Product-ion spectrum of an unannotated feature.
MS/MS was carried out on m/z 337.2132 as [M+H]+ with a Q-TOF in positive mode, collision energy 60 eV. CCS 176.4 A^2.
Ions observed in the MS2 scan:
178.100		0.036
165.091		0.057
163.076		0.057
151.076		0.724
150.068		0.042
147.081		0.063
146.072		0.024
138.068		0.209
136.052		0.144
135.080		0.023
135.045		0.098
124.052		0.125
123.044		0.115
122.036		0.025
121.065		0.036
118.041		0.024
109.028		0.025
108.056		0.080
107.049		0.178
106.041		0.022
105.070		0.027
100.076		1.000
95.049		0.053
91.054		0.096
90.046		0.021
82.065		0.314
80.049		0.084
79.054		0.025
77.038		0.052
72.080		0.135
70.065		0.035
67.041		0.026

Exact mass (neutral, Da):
336.2049
Give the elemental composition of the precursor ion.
C18H29N2O4+
Identify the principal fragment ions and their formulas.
151.076 C9H11O2+, 138.068 C8H10O2+, 136.052 C8H8O2+, 124.052 C7H8O2+, 107.049 C7H7O+, 100.076 C5H10NO+, 82.065 C5H8N+, 72.080 C4H10N+
Fragment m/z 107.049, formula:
C7H7O+
m/z 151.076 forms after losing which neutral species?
C9H18N2O2
Determine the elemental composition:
C18H28N2O4
Calc. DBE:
6
What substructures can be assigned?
amide, methoxy, secondary amine, benzene ring, morpholine
What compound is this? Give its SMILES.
COc1ccc(C(C)(C)CNC(=O)C2NCCOC2C)cc1OC
